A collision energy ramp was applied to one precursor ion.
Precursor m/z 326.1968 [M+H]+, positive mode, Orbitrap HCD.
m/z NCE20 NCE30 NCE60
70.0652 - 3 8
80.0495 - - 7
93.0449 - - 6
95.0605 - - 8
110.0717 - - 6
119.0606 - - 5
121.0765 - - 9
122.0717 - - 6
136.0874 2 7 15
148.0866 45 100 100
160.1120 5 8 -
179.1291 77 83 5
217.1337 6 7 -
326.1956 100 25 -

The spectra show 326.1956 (C18H24N5O+) as the strongest signal at low energy, with 148.0866 (C8H10N3+) taking its place at high energy.
Q: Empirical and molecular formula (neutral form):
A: C18H23N5O
Q: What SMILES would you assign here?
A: Cc1cc(C)cc(NC(=O)N(C)C2CN(c3ccc(C)nn3)C2)c1
Q: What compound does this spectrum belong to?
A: 1-(3,5-dimethylphenyl)-3-methyl-3-[1-(6-methylpyridazin-3-yl)azetidin-3-yl]urea
